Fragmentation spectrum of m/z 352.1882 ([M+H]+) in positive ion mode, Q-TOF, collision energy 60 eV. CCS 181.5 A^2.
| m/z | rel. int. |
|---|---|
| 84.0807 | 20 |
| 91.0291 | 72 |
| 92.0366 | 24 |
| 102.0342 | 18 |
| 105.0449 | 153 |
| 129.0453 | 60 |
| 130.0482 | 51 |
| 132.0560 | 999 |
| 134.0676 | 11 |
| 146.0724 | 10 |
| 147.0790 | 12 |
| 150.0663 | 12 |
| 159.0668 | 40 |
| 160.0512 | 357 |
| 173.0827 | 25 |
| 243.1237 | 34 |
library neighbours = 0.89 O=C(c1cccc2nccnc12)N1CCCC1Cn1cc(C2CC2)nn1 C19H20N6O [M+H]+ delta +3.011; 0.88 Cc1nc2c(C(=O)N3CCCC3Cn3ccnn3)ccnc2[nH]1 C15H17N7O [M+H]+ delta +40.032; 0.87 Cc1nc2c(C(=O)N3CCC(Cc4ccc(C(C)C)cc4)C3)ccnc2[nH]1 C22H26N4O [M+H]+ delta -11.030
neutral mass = 351.1808
candidate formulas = C18H21N7O (+0.5 ppm), C18H29N3S2 (+1.8 ppm), C20H30ClNS (+6.2 ppm), C11H26N7O4P (+7.2 ppm), C17H28ClF2NO2 (+9.3 ppm); 43 CHNOPSFCl formulas within 10 ppm
formula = C18H21N7O
precursor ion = C18H22N7O+
rdbe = 12
smiles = Cc1nc2c(C(=O)N3CCCC3Cn3cc(C4CC4)nn3)ccnc2[nH]1
